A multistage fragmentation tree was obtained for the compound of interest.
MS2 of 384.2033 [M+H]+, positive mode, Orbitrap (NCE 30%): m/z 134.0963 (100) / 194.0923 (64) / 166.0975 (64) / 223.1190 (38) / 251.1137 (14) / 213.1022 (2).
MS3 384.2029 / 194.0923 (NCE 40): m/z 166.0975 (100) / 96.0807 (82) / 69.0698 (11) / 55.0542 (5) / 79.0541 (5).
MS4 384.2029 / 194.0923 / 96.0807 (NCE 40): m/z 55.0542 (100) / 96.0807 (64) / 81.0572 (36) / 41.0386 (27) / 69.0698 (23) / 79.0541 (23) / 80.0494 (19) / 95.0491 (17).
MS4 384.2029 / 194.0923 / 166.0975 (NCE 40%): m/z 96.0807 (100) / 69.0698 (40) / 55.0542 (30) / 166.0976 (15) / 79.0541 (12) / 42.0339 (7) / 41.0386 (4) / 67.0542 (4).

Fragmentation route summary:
C20H26N5O3+, minus C11H14N2O gives C9H12N3O2+, minus CO gives C8H12N3O+
{"formula": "C20H25N5O3", "smiles": "O=C(Cn1nc2n(c1=O)CCCCC2)NCC(=O)N1CCc2ccccc2C1"}
